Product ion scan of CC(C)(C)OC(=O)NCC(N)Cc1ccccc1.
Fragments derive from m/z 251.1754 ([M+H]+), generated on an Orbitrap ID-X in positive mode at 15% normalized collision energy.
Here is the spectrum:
| m/z | rel. int. |
|---|---|
| 117.070 | 4 |
| 134.096 | 21 |
| 151.123 | 30 |
| 178.086 | 4 |
| 195.113 | 100 |
